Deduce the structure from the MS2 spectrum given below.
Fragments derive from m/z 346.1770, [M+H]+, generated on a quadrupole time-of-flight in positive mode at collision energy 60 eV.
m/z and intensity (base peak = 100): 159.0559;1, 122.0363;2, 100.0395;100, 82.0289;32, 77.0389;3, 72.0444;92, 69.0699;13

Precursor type [M+H]+; M(neutral) = 346.1770 - 1.0073 = 345.1697 Da.
Got 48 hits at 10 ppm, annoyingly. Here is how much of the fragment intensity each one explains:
C11H23N9O2S +0.5 ppm, 100%
C15H24FN3O5 -0.8 ppm, 100%
C18H23N3O4 +2.5 ppm, 100%
Tied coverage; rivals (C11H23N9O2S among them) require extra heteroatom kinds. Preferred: C18H23N3O4, +2.5 ppm, RDBE 9.
Diagnostic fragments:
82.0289 C4H4NO+, loss of C14H20N2O3
72.0444 C3H6NO+, loss of C15H18N2O3
69.0699 C5H9+, loss of C13H15N3O4
Q: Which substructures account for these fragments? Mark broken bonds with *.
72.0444 *CCC(=O)N*
69.0699 *C1CCCC1
Verdict: COc1ccc(-c2noc(CCC(=O)NC3CCCC3)n2)cc1OC (formula C18H23N3O4).
